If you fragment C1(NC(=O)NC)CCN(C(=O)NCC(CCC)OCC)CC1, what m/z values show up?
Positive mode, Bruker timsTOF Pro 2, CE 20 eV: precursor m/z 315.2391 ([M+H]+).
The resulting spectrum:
> 101.1078 / 135 [C5H13N2+]
> 127.0869 / 568 [C6H11N2O+]
> 158.1289 / 172 [C7H16N3O+]
> 212.1767 / 112 [C11H22N3O+]
> 238.1557 / 840 [C12H20N3O2+]
> 269.1976 / 1000 [C13H25N4O2+]
> 284.1973 / 478 [C14H26N3O3+]
> 315.2393 / 281 [C15H31N4O3+]
Collision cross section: 178.0
